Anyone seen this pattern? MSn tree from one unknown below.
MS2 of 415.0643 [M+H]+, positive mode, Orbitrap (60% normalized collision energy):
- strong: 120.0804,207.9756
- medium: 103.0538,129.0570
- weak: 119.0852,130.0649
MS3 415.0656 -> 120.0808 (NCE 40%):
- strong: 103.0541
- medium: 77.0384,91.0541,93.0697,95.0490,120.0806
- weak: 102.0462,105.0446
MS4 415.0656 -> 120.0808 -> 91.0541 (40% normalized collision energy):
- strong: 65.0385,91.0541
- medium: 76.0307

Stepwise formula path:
C20H20BrN2O3+ -(C12H10BrNO3)-> C8H10N+ -(CH3N)-> C7H7+
FORMULA	C20H19BrN2O3
SMILES	O=C(CCn1ccc2c(Br)cccc21)NC(Cc1ccccc1)C(=O)O
